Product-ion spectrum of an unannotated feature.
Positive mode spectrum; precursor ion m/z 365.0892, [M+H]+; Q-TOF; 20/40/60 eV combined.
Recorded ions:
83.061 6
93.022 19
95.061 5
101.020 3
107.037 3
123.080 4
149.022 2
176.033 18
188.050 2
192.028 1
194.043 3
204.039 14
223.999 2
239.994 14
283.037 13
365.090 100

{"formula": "C13H15F3N4O3S", "name": "N-[2-(4-methyl-1H-pyrazol-1-yl)ethyl]-6-(2,2,2-trifluoroethoxy)pyridine-3-sulfonamide", "smiles": "c1(S(=O)(=O)NCCn2cc(C)cn2)ccc(OCC(F)(F)F)nc1"}
